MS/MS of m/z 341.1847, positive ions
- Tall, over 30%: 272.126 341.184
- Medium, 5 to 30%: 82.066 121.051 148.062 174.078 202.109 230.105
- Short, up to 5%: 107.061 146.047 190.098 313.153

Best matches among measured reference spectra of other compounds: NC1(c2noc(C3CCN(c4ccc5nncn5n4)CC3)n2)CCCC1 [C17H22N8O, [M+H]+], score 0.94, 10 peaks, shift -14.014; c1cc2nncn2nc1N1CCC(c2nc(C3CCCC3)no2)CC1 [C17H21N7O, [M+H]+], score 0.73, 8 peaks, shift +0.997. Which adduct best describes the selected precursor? [M+H]+. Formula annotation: C16H20N8O. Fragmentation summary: 272.126 C12H14N7O+, 202.109 C10H12N5+, 174.078 C8H8N5+, 148.062 C6H6N5+, 121.051 C5H5N4+, 82.066 C5H8N+. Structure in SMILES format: c1(N2CCC(c3nc(C4(N)CCC4)no3)CC2)ccc2nncn2n1. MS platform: Bruker timsTOF Pro 2. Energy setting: stepped 20/40/60 eV.
